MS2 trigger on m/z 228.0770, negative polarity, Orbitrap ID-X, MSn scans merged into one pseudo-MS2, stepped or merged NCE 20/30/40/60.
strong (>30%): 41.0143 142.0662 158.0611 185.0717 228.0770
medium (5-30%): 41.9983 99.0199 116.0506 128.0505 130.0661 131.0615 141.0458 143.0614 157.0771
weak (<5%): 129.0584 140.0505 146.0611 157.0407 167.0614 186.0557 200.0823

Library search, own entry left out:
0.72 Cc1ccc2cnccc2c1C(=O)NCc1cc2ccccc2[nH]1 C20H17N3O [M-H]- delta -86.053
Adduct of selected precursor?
[M-H]-
Neutral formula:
C12H11N3O2
What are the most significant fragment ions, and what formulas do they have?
185.0717 C11H9N2O-, 158.0611 C10H8NO-, 142.0662 C10H8N-, 41.9983 CNO-, 41.0143 CHN2-
Can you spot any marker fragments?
41.9983 = cyanate
Rings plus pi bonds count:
9
Name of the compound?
(5R)-2-imino-5-(1H-indol-3-ylmethyl)-5H-1,3-oxazol-4-ol
Candidate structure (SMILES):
NC1=NC(=O)C(Cc2c[nH]c3ccccc23)O1
Name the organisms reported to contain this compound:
Streptomyces griseus
